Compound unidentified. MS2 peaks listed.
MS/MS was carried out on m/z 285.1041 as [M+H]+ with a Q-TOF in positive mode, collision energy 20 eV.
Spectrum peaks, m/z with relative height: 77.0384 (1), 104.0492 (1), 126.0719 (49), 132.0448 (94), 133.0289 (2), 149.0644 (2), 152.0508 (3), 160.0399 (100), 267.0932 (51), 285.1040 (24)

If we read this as [M+H]+, the neutral should be 285.1041 - 1.0073 = 284.0968 Da.
Accurate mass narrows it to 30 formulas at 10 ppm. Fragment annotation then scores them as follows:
C7H15F2N6O2P +2.1 ppm, 100%
C16H13FN2O2 +2.5 ppm, 100%
C11H16N4O3S +8.8 ppm, 84%
Parsimony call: C16H13FN2O2 (+2.5 ppm, RDBE 11) beats C7H15F2N6O2P, which covers the fragments equally but needs more heteroatom kinds.
Working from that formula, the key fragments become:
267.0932 C16H12FN2O+, loss of water (H2O)
160.0399 C9H6NO2+, loss of C7H8FN
132.0448 C8H6NO+, loss of C8H8FNO
126.0719 C7H9FN+, loss of C9H5NO2
Fragmentation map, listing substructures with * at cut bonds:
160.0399 *C(=O)Cc1noc2ccccc12
132.0448 *Cc1noc2ccccc12
126.0719 *Nc1ccc(C)c(F)c1
Note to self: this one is c1(F)cc(NC(=O)Cc2noc3ccccc23)ccc1C, C16H13FN2O2.
